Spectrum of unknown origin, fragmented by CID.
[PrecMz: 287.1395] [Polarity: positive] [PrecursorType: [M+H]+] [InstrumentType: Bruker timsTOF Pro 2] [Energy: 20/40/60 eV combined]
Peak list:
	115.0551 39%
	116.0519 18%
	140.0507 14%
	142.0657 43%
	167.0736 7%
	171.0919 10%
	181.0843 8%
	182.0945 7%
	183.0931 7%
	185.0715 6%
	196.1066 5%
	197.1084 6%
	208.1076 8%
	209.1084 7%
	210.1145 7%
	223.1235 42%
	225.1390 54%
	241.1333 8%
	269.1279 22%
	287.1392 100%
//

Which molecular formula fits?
C16H18N2O3
Annotated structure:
CC1(C(=O)O)CCN(c2nc3ccccc3cc2CO)C1
